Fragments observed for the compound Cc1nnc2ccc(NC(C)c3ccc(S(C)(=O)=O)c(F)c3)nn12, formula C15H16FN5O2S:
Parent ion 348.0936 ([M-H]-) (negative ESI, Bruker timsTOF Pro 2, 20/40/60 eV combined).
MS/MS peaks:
Product m/z  RA  ion
89.0405  0.07
106.0414  0.07
133.0520  1.00  C6H5N4-
153.0017  0.10  C7H5O2S-
166.0420  0.09
173.0078  0.33  C7H6FO2S-
254.0851  0.23  C13H9FN5-
270.0797  0.07
333.0713  0.15  C14H12FN5O2S-
348.0935  0.73  C15H15FN5O2S-
CCS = 181.5
